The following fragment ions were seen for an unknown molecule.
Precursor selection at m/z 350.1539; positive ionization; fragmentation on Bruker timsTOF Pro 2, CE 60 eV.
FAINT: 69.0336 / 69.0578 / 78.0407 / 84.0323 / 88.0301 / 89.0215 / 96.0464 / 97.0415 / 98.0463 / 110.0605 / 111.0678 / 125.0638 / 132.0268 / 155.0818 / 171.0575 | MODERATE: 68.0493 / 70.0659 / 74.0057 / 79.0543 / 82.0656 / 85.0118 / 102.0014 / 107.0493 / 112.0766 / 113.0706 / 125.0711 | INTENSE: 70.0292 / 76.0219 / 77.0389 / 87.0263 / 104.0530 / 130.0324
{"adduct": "[M+H]+", "formula": "C17H23N3O3S", "smiles": "O=C(COc1ccccc1)N1CCC(NC(=O)N2CCSCC2)C1", "name": "N-[1-(2-phenoxyacetyl)pyrrolidin-3-yl]thiomorpholine-4-carboxamide"}
